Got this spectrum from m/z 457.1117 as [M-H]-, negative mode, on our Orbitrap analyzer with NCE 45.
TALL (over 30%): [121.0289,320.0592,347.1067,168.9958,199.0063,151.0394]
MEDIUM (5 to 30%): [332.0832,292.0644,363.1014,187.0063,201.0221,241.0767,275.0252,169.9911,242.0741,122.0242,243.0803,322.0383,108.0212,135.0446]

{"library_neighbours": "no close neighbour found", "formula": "C19H26N2O7S2", "precursor_ion": "C19H25N2O7S2-", "smiles": "CCN(CC)S(=O)(=O)c1ccc(OC)c(NS(=O)(=O)c2cc(OC)ccc2OC)c1"}
